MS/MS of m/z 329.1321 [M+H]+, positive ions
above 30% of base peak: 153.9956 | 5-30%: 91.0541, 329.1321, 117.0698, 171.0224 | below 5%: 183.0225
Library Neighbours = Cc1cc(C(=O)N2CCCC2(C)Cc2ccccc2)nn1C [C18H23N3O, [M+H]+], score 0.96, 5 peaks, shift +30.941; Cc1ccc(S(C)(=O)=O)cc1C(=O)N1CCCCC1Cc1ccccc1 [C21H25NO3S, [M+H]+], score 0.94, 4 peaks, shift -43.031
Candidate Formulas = C18H17F5 (-0.7 ppm), C18H20N2O2S (+0.8 ppm), C15H18F6O (-4.1 ppm), C13H20F4N2OS (+4.8 ppm); 30 CHNOPSFCl formulas within 5 ppm
Formula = C18H20N2O2S
Fragments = 171.0224 C6H7N2O2S+; 153.9956 C6H4NO2S+; 117.0698 C9H9+; 91.0541 C7H7+
Diagnostic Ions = 91.0541 = benzyl/tropylium
Groups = amide, benzene ring, pyrrolidine, thiophene
Smiles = NC(=O)c1csc(C(=O)N2CCCC2CCc2ccccc2)c1
Instrument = Orbitrap ID-X
Collision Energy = NCE 30%
